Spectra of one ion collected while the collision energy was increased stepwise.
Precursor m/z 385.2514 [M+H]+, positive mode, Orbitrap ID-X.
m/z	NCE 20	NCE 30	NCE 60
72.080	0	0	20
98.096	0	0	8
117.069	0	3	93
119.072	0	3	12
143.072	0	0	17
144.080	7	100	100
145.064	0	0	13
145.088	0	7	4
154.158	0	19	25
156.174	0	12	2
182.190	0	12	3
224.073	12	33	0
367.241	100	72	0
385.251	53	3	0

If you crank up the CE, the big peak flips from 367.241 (C20H35N2O2S+) to 144.080 (C10H10N+).
- Annotate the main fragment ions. 367.241 C20H35N2O2S+, 224.073 C11H14NO2S+, 182.190 C12H24N+, 156.174 C10H22N+, 154.158 C10H20N+, 145.064 C10H9O+, 144.080 C10H10N+, 143.072 C10H9N+
- Elemental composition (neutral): C20H36N2O3S
- Inferred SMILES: CCCCCCCN(CC)CCCC(O)c1ccc(NS(C)(=O)=O)cc1
- Name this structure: Ibutilide
